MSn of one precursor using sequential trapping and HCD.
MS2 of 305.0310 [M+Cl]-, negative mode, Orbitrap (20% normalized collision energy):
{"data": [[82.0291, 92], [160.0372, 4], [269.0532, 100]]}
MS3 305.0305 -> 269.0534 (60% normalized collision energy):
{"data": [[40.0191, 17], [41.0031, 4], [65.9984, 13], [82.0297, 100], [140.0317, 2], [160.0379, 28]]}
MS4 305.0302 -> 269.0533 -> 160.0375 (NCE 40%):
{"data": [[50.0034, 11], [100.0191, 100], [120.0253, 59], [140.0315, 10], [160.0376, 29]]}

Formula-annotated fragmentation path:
C12H9ClF3N2O2- -(ClH)-> C12H8F3N2O2- -(C5H3NO2)-> C7H5F3N-
1. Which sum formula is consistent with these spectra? C12H9F3N2O2
2. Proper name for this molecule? leflunomide
3. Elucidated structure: Cc1oncc1C(=O)Nc1ccc(C(F)(F)F)cc1
